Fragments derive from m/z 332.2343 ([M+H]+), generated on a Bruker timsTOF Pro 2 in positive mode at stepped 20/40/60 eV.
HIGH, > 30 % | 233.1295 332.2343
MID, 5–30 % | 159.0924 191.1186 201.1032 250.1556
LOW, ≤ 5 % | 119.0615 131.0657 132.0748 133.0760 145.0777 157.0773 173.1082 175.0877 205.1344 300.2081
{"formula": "C19H29N3O2", "smiles": "CCC1(CNC(=O)C2C3CCC2(c2ccnn2CCOC)C3)CC1"}
